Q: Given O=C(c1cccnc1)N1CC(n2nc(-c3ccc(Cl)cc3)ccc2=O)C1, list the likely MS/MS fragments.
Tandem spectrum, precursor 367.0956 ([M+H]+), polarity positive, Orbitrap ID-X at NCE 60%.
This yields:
strong (>30%): 78.034 [C5H4N+] 105.045 [C6H5N2+] 106.029 [C6H4NO+] 135.055 [C7H7N2O+] 161.071 [C9H9N2O+] 207.032 [C10H8ClN2O+]
medium (5-30%): 57.033 107.060 [C6H7N2+] 108.044 [C6H6NO+] 133.076 [C8H9N2+] 143.060 [C9H7N2+] 149.015
